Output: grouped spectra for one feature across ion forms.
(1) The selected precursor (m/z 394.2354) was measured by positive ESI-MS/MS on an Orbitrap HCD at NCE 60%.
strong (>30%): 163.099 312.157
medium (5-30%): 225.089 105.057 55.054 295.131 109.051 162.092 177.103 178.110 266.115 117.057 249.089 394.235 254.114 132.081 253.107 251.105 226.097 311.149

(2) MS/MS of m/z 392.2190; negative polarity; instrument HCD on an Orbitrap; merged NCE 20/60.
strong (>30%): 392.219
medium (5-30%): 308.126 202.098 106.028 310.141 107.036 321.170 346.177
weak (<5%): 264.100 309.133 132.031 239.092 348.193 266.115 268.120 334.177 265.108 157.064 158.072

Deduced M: 393.2281 from 394.2354 as [M+H]+, 393.2263 from 392.2190 as [M-H]-.
Formula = C21H27N7O
Fragments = from the [M+H]+ precursor, 312.157 C15H18N7O+, 225.089 C11H9N6+, 163.099 C10H13NO+, 105.057 C7H7N+, 55.054 C4H7+
Class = Morpholines
Smiles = C1COCCN1c1ccc(Nc2nc(NC3CCCCC3)c3[nH]cnc3n2)cc1
Name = Reversine
